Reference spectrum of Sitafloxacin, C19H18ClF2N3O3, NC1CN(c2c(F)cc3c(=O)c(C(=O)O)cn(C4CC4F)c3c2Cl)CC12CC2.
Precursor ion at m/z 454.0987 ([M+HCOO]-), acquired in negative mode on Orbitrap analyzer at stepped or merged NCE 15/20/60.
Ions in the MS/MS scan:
44.9978 100
306.0804 22
408.0926 19
350.0688 8
344.0950 8
